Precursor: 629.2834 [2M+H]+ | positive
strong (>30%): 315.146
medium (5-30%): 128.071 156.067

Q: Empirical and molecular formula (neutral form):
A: C16H18N4O3
Q: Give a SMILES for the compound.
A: COC(=O)N1CCCC1C(=O)Nc1ccc(-c2cc[nH]n2)cc1
Q: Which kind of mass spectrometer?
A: Bruker timsTOF Pro 2
Q: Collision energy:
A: 20 eV
Q: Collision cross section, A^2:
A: 248.0
